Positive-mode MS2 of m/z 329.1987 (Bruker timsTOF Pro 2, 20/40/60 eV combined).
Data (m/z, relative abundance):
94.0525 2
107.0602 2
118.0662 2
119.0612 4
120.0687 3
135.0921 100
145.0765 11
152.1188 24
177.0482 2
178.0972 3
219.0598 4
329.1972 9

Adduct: [M+H]+
Formula: C18H24N4O2
Smiles: CCCOc1cccc(NC(=O)NCc2cn3c(n2)CCCC3)c1
Name: 3-({5H,6H,7H,8H-imidazo[1,2-a]pyridin-2-yl}methyl)-1-(3-propoxyphenyl)urea
